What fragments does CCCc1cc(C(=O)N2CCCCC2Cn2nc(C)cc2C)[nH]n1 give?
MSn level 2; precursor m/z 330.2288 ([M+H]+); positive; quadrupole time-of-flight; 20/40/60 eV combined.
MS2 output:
productMz = [98.097, 108.032, 137.072, 234.161, 330.229];
rel = [11, 3, 51, 100, 8];
